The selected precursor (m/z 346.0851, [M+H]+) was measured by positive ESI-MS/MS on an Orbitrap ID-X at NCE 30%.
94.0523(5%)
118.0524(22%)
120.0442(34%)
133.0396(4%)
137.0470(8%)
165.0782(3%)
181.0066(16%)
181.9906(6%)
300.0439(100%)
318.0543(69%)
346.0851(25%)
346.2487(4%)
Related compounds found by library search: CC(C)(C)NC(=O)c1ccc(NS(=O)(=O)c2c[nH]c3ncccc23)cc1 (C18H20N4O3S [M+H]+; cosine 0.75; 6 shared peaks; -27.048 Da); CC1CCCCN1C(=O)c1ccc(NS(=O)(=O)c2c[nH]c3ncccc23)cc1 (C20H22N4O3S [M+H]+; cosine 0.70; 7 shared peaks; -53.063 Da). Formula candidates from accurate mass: C8H16F5N3O4S (-1.0 ppm), C16H15N3O4S (-1.5 ppm), C11H15F4N3O3S (+2.3 ppm); 48 CHNOPSFCl formulas within 5 ppm. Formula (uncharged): C16H15N3O4S. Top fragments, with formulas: 318.0543 C14H12N3O4S+, 300.0439 C14H10N3O3S+, 181.9906 C7H4NO3S+, 181.0066 C7H5N2O2S+, 165.0782 C9H11NO2+, 137.0470 C7H7NO2+, 120.0442 C7H6NO+, 118.0524 C7H6N2+. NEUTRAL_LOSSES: C2H4 (ethylene) to 318.0543; C2H6O (ethanol) to 300.0439. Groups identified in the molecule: ester; aniline nitrogen; sulfonamide; benzene ring; pyridine. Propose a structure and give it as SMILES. CCOC(=O)c1ccc(NS(=O)(=O)c2c[nH]c3ncccc23)cc1.
